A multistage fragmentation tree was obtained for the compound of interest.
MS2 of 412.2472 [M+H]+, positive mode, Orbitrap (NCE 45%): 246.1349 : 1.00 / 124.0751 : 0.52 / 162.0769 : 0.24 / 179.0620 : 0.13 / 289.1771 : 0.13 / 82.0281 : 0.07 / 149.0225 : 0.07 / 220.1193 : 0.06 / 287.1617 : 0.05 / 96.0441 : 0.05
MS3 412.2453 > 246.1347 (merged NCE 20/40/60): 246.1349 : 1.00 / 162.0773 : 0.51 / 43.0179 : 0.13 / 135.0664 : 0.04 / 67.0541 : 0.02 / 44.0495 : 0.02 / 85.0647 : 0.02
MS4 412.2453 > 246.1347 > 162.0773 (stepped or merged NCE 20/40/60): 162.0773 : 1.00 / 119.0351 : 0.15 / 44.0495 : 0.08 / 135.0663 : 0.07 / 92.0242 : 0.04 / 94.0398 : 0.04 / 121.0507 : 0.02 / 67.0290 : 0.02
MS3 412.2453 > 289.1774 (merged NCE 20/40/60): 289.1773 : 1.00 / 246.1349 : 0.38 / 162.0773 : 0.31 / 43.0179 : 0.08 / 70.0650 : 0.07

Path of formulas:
C21H30N7O2+ -(C9H14N2O)-> C12H16N5O+ -(C5H8O)-> C7H8N5+
C21H30N7O2+ -(C7H9NO)-> C14H21N6O+
- Proposed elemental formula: C21H29N7O2
- What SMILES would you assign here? CC(C)c1ocnc1CN1CCN(c2ncnc3c2ncn3CC2CCCO2)CC1
